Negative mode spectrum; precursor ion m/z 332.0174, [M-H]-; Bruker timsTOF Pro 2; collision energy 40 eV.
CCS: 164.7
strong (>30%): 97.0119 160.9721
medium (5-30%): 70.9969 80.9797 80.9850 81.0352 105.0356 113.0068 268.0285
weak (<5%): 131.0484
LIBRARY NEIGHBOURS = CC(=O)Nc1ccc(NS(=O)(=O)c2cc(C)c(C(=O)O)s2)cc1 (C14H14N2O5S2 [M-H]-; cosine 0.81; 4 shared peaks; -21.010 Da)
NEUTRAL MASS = 333.0253
CANDIDATE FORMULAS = C11H12FN3O4S2 (-2.0 ppm), C13H7N3O8 (+4.1 ppm), C11H9F2N3O5S (+4.7 ppm), C10H7N9OS2 (+9.5 ppm); 92 CHNOPSFCl formulas within 10 ppm
FORMULA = C11H12FN3O4S2
PRECURSOR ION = C11H11FN3O4S2-
GROUPS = carboxylic acid, sulfonamide, thiophene, pyrazole
SMILES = Cc1cc(S(=O)(=O)Nc2cnn(CCF)c2)sc1C(=O)O
